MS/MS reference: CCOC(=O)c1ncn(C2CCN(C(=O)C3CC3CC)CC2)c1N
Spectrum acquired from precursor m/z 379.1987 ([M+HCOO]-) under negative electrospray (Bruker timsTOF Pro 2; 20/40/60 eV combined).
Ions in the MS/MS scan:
SMALL PEAKS (<5%): m/z 174.067; 80.024
MID-SIZE PEAKS (5-30%): m/z 220.109; 112.076
BIG PEAKS (>30%): m/z 333.193; 154.062; 108.020
